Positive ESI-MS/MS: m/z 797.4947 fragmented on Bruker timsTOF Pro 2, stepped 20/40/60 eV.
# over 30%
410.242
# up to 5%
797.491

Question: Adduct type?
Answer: [2M+Na]+
Question: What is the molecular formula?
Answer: C22H33N3O3
Question: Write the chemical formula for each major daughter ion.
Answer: 410.242 C22H33N3NaO3+
